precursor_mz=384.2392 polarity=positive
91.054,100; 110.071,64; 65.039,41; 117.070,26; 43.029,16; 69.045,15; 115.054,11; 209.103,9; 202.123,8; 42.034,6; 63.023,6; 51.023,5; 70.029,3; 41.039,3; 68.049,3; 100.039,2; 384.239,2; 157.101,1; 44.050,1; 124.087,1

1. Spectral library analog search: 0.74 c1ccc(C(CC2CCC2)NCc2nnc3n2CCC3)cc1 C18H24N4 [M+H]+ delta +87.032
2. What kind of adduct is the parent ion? [M+H]+
3. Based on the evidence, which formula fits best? C21H29N5O2
4. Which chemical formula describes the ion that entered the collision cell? C21H30N5O2+
5. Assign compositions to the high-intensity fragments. 110.071 C5H8N3+; 91.054 C7H7+; 65.039 C5H5+
6. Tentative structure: COC1CC(c2nncn2C)N(C(=O)N2CCC(Cc3ccccc3)CC2)C1
7. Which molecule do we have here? 4-benzyl-1-[(2S,4R)-4-methoxy-2-(4-methyl-4H-1,2,4-triazol-3-yl)pyrrolidine-1-carbonyl]piperidine
8. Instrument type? Orbitrap ID-X, MSn scans merged into one pseudo-MS2
9. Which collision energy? stepped or merged NCE 20/30/40/60
